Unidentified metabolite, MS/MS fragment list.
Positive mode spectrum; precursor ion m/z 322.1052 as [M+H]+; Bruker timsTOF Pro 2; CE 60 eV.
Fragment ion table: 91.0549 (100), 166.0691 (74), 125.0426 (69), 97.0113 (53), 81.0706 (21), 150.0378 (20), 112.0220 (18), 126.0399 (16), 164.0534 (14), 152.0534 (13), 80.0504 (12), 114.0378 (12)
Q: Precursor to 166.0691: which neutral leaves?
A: C6H8N2OS
Q: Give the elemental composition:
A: C15H19N3OS2
Q: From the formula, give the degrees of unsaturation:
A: 8
Q: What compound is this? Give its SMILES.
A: Cc1nc2c(s1)CCCC2CNC(=O)Nc1cscc1C
